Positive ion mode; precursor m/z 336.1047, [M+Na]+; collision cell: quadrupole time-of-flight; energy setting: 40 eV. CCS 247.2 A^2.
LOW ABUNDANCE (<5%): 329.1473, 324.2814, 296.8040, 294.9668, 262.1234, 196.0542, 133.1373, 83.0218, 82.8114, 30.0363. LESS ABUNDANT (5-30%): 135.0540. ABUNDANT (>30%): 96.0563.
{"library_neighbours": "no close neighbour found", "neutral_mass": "313.1148", "formula": "C15H20FNO3S", "smiles": "O=S(=O)(c1cccc(F)c1)N1CCC(C2CCCO2)CC1"}
